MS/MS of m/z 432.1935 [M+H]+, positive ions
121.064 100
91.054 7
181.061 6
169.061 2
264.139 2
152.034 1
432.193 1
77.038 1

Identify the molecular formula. C25H25N3O4
Candidate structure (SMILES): COc1cccc(COc2cn(C)c(C(=O)NCCc3c[nH]c4ccccc34)cc2=O)c1
Instrument: Orbitrap ID-X
Collision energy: 45% (normalized)
